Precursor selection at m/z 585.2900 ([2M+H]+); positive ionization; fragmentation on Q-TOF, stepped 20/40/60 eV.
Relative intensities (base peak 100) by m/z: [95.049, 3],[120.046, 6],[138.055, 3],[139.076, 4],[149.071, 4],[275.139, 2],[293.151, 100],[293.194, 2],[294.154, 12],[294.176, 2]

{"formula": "C15H20N2O4", "smiles": "Cc1ccc(C(=O)NCC(C(=O)O)C2CCOCC2)cn1"}
